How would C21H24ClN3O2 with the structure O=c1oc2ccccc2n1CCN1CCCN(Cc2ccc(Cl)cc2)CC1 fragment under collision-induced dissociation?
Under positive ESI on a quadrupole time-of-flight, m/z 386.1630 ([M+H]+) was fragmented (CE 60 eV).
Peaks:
Strong (>30%) at m/z 125.0159 [C7H6Cl+].
Medium (5-30%) at m/z 89.0389 [C7H5+] / 91.0546 [C7H7+] / 162.0557 [C9H8NO2+].
Weak (<5%) at m/z 70.0654 [C4H8N+] / 77.0391 [C6H5+] / 98.0842 [C5H10N2+] / 99.0003 / 113.1079 [C6H13N2+] / 117.0581 [C8H7N+] / 118.0654 [C8H8N+].
CCS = 188.2
